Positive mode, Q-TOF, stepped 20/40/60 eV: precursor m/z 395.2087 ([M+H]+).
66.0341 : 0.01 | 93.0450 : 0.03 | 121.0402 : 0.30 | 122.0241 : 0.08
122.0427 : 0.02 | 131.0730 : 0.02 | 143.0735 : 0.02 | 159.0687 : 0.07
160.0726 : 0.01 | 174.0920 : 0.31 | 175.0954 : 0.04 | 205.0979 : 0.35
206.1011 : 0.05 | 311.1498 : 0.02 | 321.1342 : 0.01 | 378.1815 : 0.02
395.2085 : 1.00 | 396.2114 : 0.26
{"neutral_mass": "394.2005", "candidate_formulas": "C22H26N4O3 (+2.4 ppm), C18H34O7S (-2.8 ppm), C20H36Cl2O3 (-6.9 ppm); 71 CHNOPSFCl formulas within 10 ppm", "formula": "C22H26N4O3", "precursor_ion": "C22H27N4O3+", "fragments": "205.0979 C11H13N2O2+, 174.0920 C11H12NO+, 121.0402 C6H5N2O+, 93.0450 C5H5N2+", "smiles": "COc1ccc2[nH]cc(CCNC(=O)c3ccc(NC(=O)C(C)(C)C)nc3)c2c1"}
